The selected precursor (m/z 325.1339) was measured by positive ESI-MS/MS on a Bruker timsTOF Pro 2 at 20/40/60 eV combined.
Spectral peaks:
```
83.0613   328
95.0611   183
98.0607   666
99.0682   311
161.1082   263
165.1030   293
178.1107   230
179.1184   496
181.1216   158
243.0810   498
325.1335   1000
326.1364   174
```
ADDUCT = [M+H]+
FORMULA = C14H20N4O3S
GROUPS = nitrile, sulfonamide, pyrazole
SMILES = Cn1cc(C2OCCCC2NS(=O)(=O)CC2(C#N)CC2)cn1
